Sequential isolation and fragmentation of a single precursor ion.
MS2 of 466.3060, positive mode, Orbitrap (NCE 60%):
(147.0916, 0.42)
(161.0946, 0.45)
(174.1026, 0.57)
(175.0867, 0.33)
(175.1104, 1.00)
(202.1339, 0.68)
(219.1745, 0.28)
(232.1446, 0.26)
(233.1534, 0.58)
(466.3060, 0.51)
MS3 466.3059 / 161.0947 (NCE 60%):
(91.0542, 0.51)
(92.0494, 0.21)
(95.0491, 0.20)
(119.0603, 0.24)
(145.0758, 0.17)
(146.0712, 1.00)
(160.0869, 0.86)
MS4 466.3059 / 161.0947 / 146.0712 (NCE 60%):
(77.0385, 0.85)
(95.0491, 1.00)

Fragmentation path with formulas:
C28H40N3O3+, minus C19H29O3 gives C9H11N3+, minus CH3 gives C8H8N3+
Question: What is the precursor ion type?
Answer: [M+H]+
Question: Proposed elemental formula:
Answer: C28H39N3O3
Question: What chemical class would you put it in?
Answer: Organooxygen compounds / Carbonyl compounds
Question: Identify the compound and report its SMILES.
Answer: Cc1cc2nc(NCCCO)n(CC(=O)c3cc(C(C)(C)C)c(O)c(C(C)(C)C)c3)c2cc1C
